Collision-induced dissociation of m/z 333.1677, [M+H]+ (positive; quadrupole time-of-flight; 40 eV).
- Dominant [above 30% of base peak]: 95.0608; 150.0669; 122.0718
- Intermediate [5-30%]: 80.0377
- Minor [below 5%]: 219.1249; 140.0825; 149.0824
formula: C15H20N6O3
smiles: CN(C)c1cnc(C(=O)NC2COCC2Oc2cnn(C)c2)cn1
